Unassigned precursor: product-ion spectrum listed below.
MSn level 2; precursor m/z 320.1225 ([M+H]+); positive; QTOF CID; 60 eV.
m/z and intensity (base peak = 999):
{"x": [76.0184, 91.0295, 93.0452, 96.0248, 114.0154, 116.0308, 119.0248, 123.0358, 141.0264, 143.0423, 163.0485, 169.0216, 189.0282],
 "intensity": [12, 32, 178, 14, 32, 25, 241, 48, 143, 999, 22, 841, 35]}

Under [M+H]+, neutral M equals 320.1225 - 1.0073 = 319.1152 Da.
10 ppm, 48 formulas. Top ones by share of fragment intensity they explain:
C14H20F2NO3P +1.1 ppm, 100%
C13H16F3N3O3 +2.7 ppm, 100%
C9H15F2N9S +4.1 ppm, 100%
C13H19F2N3O2S -4.3 ppm, 100%
Both C13H16F3N3O3 and C9H15F2N9S annotate the same product ions, yet the formula is C13H16F3N3O3 (+2.7 ppm, RDBE 6).
Fragment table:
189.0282 C7H4F3N2O+, loss of C6H13NO2
141.0264 C6H3F2N2+, loss of C7H14FNO3
123.0358 C6H4FN2+, loss of C7H13F2NO3
93.0452 C5H5N2+, loss of C8H12F3NO3
91.0295 C5H3N2+, loss of C8H14F3NO3
Cleaved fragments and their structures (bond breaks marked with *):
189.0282 *C(=O)Nc1ccc(C(F)(F)F)nc1
93.0452 *Nc1ccc(*)nc1
91.0295 *Nc1ccc(*)nc1
Formula C13H16F3N3O3 - structure FC(F)(F)c1ccc(NC(=O)NCC(C)(C)C(=O)OC)cn1.
